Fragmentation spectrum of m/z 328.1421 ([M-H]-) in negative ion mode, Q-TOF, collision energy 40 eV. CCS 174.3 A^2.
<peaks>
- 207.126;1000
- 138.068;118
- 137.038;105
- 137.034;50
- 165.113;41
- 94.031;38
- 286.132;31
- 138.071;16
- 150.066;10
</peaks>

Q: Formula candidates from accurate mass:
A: C16H19N5O3 (+1.8 ppm), C11H20ClN9O (+4.4 ppm), C10H20N9O2P (+4.9 ppm), C11H25F2N5S2 (-7.8 ppm); 41 CHNOPSFCl formulas within 10 ppm
Q: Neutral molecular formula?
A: C16H19N5O3
Q: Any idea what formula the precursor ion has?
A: C16H18N5O3-
Q: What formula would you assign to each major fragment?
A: 286.132 C14H16N5O2-, 207.126 C10H15N4O-, 165.113 C8H13N4-, 138.068 C6H8N3O-, 137.034 C6H5N2O2-, 94.031 C5H4NO-
Q: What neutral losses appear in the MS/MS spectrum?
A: C2H2O (ketene) to 286.132
Q: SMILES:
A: CC(=O)Nc1c[nH]nc1C1CCCN(C(=O)c2cccnc2O)C1
